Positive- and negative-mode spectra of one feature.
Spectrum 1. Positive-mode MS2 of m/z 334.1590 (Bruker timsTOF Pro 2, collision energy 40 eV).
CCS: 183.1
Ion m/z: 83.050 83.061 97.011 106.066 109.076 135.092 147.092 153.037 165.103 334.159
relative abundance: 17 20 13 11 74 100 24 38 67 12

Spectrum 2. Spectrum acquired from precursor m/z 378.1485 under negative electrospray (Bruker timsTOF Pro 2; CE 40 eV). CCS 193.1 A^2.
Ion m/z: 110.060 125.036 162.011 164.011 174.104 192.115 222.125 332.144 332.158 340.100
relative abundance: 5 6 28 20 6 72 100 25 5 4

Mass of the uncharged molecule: 333.1517 from 334.1590 as [M+H]+; 333.1503 from 378.1485 as [M+HCOO]-.
FORMULA	C17H23N3O2S
FRAGMENTS	from the [M+H]+ precursor, 165.103 C9H13N2O+; 153.037 C8H9OS+; 147.092 C9H11N2+; 135.092 C8H11N2+; 109.076 C6H9N2+
SMILES	Cn1cncc1C1CC(NC(=O)CCCc2cccs2)CCO1
NAME	N-[2-(1-methyl-1H-imidazol-5-yl)oxan-4-yl]-4-(thiophen-2-yl)butanamide
